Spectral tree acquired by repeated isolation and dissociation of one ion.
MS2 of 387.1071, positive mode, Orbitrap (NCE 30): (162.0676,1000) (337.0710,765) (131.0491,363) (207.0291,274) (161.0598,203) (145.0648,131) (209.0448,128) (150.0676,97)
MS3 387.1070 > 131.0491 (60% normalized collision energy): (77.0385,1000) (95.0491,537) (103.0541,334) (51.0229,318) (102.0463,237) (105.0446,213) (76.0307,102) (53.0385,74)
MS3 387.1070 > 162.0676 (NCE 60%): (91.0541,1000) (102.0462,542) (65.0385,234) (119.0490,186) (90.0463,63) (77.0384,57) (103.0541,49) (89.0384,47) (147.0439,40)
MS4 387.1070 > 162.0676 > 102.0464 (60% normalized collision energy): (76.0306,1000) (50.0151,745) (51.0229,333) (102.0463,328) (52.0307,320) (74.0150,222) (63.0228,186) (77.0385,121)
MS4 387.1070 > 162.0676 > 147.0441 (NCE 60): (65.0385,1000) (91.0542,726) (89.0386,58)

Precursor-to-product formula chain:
C20H19O8+ -(C11H12O7)-> C9H7O+
C20H19O8+ -(C10H9O6)-> C10H10O2+ -(C2H4O2)-> C8H6+
C20H19O8+ -(C10H9O6)-> C10H10O2+ -(CH3)-> C9H7O2+
1. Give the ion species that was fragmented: [M+H]+
2. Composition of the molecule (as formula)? C20H18O8
3. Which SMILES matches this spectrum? COc1cc(C2Oc3c(OC)cc4ccc(=O)oc4c3OC2CO)ccc1O
4. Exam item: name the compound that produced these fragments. Cleomiscosin A
5. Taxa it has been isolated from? Hibiscus taiwanensis, Brucea javanica and others
